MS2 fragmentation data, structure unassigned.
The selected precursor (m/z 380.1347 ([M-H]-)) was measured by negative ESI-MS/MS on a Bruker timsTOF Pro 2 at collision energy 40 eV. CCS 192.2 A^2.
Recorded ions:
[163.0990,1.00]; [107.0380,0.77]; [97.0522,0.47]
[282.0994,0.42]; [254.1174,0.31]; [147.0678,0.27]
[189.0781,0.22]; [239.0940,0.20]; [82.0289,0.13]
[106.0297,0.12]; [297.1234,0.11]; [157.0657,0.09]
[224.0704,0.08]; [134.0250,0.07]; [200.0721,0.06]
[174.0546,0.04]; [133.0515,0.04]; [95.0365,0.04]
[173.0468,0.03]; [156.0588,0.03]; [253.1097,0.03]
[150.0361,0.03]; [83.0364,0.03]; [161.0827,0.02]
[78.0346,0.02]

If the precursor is [M-H]-, then M = 380.1347 + 1.0073 = 381.1420 Da.
Mass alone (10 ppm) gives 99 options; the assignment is C17H18F3N5O2, error +1.9 ppm, RDBE 10.
Peak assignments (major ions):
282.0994 C14H12N5O2-, loss of C3H5F3
189.0781 C9H9N4O-, loss of C8H8F3NO
163.0990 C8H11N4-, loss of C9H6F3NO2
147.0678 C7H7N4-, loss of C10H10F3NO2
97.0522 C3H5N4-, loss of C14H12F3NO2
Formula C17H18F3N5O2 - structure CC1=C(C(=O)Nc2ccc(OCC(F)(F)F)cc2)C(C)n2ncnc2N1C.
